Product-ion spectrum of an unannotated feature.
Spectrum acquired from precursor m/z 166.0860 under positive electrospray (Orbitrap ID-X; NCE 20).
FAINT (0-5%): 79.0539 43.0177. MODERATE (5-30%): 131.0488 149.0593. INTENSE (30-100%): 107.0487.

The [M+H]+ assignment implies a neutral mass of 166.0860 - 1.0073 = 165.0787 Da.
At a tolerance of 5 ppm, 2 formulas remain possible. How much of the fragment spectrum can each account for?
C9H11NO2 -1.5 ppm, 93%
C4H12ClN5 +3.6 ppm, 83%
In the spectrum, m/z 79.0539 is attributed to C6H7+ from C9H11NO2, which C4H12ClN5 cannot reproduce.
The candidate C9H11NO2 wins on explained fragment intensity; error -1.5 ppm, RDBE 5.
Working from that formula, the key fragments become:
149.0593 C9H9O2+, loss of ammonia (H3N)
131.0488 C9H7O+, loss of H5NO
79.0539 C6H7+, loss of C3H5NO2
Fragmentation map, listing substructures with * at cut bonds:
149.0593 *C(CC(=O)O)c1ccccc1
131.0488 *C(=O)CC(*)c1ccccc1
79.0539 *c1ccccc1
This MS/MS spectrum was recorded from NC(CC(=O)O)c1ccccc1, which has the formula C9H11NO2.
Compound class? Organic acids and derivatives > Carboxylic acids and derivatives
